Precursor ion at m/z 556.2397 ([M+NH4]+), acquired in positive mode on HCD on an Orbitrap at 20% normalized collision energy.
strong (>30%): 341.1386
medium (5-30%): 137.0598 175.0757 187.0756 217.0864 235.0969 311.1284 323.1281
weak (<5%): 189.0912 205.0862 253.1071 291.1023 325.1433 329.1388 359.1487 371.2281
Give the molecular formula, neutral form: C26H34O12
Class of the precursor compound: Lignan glycosides
Structural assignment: COc1cc2c(cc1O)C(c1ccc(OC3OC(CO)C(O)C(O)C3O)c(OC)c1)C(CO)C(O)(CO)C2
Assigned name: (+)-Cycloolivil glucoside
